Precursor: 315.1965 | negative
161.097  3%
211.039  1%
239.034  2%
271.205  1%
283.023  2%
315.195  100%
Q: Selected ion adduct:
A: [M-H]-
Q: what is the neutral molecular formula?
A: C20H28O3
Q: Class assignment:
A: Prenol lipids / Diterpenoids
Q: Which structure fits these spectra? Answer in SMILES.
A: C1C=C2C=C(C(C)C)C(=O)CC2C2(C)CCCC(C)(C(=O)O)C12
Q: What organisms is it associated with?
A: Pinus sylvestris
Q: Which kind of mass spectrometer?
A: Orbitrap ID-X
Q: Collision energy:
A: merged NCE 20/45/60
